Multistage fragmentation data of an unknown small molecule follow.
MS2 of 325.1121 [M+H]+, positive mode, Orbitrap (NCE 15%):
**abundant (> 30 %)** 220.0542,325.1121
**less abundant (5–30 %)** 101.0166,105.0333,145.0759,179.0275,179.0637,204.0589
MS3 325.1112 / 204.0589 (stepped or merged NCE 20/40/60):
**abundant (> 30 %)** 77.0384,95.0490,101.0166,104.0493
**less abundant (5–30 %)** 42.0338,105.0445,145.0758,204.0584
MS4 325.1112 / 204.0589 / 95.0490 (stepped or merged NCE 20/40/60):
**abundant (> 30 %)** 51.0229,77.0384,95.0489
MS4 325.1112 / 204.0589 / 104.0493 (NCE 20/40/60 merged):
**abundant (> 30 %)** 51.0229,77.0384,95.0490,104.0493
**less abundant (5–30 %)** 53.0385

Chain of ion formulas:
C17H17N4OS+, minus C7H7NO gives C10H10N3S+, minus C3H4N2S gives C7H6N+
1. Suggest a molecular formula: C17H16N4OS
2. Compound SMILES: O=C(NC(=S)NC1=NN(c2ccccc2)CC1)c1ccccc1
